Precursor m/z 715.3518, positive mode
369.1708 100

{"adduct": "[2M+Na]+", "formula": "C18H23FN4O2", "instrument": "Bruker timsTOF Pro 2", "collision_energy": "20 eV", "ccs": "277.0"}
